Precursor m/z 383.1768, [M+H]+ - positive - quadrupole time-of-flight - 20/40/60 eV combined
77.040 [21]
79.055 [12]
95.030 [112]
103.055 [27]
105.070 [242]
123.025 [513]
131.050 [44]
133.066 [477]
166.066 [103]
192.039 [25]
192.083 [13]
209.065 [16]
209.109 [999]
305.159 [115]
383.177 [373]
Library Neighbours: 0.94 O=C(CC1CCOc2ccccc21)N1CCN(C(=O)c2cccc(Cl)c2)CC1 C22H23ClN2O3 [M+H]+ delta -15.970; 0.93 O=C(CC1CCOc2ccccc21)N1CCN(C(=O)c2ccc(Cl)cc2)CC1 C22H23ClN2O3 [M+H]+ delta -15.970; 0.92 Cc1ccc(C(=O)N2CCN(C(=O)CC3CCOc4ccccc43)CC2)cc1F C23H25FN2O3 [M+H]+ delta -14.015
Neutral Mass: 382.1693
Formula: C22H23FN2O3
Fragments: 209.109 C11H14FN2O+, 166.066 C9H9FNO+, 123.025 C7H4FO+, 95.030 C6H4F+
Rdbe: 12
Groups: amide, benzene ring, piperazine, aryl fluoride
Smiles: O=C(CC1CCOc2ccccc21)N1CCN(C(=O)c2cccc(F)c2)CC1
Name: 2-(3,4-dihydro-2H-1-benzopyran-4-yl)-1-[4-(3-fluorobenzoyl)piperazin-1-yl]ethan-1-one
